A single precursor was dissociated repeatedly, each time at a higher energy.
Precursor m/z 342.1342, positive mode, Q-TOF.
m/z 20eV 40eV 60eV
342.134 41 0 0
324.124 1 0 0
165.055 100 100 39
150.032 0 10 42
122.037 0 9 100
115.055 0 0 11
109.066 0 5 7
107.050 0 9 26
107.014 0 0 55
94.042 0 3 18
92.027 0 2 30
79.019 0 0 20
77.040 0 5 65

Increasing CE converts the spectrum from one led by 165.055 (C9H9O3+) to one led by 122.037 (C7H6O2+).
Q: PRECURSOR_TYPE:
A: [M+H]+
Q: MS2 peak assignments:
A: 165.055 C9H9O3+; 122.037 C7H6O2+; 115.055 C9H7+; 107.050 C7H7O+; 94.042 C6H6O+; 92.027 C6H4O+; 77.040 C6H5+
Q: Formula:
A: C19H19NO5
Q: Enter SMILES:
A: COc1ccc(OC)c(C(=O)N2CCc3c(cccc3C(=O)O)C2)c1
